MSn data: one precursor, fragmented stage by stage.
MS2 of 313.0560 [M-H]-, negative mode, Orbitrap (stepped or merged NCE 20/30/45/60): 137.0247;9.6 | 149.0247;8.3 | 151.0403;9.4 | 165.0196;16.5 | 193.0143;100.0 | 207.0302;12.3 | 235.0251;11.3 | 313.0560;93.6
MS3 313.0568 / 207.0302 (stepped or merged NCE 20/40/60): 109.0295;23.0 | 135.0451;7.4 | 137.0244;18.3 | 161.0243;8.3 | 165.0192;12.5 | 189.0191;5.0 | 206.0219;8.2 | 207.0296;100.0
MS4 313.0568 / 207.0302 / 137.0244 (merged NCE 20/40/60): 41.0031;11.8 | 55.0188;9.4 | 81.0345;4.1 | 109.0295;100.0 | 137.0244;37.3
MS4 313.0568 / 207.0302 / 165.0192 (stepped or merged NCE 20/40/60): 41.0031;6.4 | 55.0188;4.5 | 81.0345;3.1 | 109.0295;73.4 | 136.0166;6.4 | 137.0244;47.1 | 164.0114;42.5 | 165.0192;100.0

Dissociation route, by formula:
C13H13O9-, minus C3H6O4 gives C10H7O5-, minus C3H2O2 gives C7H5O3-
C13H13O9-, minus C3H6O4 gives C10H7O5-, minus C2H2O gives C8H5O4-
- Which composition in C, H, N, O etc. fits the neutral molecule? C13H14O9
- State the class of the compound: Benzenoids > Benzene and substituted derivatives
- Annotated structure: O=C1OC2C(OC(CO)C(O)C2O)c2c1cc(O)c(O)c2O
- Exam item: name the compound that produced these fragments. Norbergenin
